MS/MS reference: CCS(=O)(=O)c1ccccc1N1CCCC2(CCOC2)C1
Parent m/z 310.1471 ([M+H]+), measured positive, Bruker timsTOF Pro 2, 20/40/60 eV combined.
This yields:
1) 77.038(4) (C6H5+)
2) 79.054(9) (C6H7+)
3) 81.070(7) (C6H9+)
4) 91.055(6) (C7H7+)
5) 95.086(4) (C7H11+)
6) 124.022(3) (C6H6NS+)
7) 198.059(10) (C9H12NO2S+)
8) 310.148(100) (C16H24NO3S+)
